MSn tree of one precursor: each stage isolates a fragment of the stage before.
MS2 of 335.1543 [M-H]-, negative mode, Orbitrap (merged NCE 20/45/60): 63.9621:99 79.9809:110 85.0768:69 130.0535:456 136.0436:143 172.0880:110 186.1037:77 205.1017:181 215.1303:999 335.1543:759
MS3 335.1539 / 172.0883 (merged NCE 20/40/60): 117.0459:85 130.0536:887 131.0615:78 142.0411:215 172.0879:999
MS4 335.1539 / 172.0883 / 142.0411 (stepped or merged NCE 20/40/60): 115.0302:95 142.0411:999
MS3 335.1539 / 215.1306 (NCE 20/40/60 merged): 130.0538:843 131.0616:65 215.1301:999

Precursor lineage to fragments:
C16H23N4O2S-, minus C6H13NO2S gives C10H10N3-, minus C2H6 gives C8H4N3-
C16H23N4O2S-, minus C4H8O2S gives C12H15N4-
1. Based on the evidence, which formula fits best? C16H24N4O2S
2. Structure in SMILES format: C(CC)CS(=O)(=O)N1CCN(Cc2nc3ccccc3[nH]2)CC1
